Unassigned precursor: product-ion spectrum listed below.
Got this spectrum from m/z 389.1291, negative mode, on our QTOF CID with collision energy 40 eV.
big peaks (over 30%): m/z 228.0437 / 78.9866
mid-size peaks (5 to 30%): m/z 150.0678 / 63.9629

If [M-H]- is correct, the neutral compound is 389.1291 + 1.0073 = 390.1364 Da.
Of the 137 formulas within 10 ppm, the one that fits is C18H22N4O4S (+0.5 ppm, RDBE 10).
What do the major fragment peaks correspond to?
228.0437 C8H10N3O3S-, loss of C10H11NO
150.0678 C7H8N3O-, loss of C11H13NO3S
78.9866 CH3O2S-, loss of C17H18N4O2
63.9629 O2S-, loss of C18H21N4O2
Give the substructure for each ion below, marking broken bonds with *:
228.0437 *n1cnc2c(c1=O)CCN(S(C)(=O)=O)C2
150.0678 *N1CCc2c(ncn(*)c2=O)C1
78.9866 *S(C)(=O)=O
Conclusion: 2-{7-methanesulfonyl-4-oxo-3H,4H,5H,6H,7H,8H-pyrido[3,4-d]pyrimidin-3-yl}-N-[(2-methylphenyl)methyl]acetamide, C18H22N4O4S, CS(=O)(=O)N1CCc2c(ncn(CC(=O)NCc3ccccc3C)c2=O)C1.
